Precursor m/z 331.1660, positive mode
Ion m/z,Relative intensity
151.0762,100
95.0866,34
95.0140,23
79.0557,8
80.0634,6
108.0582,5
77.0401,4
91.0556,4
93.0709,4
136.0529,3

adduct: [M+H]+
candidate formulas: C11H22N8O2S (+0.2 ppm), C10H24ClFN6O3 (+1.5 ppm), C18H22N2O4 (+2.3 ppm), C10H27ClN6O2S (-5.3 ppm), C15H23F5O2 (-9.4 ppm); 48 CHNOPSFCl formulas within 10 ppm
formula: C18H22N2O4
fragments: 151.0762 C9H11O2+; 108.0582 C7H8O+; 95.0866 C7H11+; 95.0140 C5H3O2+; 91.0556 C7H7+; 80.0634 C6H8+; 79.0557 C6H7+; 77.0401 C6H5+
smiles: CCc1cc(C(=O)N2CCN(C(=O)c3ccco3)CC2)oc1CC
instrument: Bruker timsTOF Pro 2
collision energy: 60 eV
ccs: 184.4
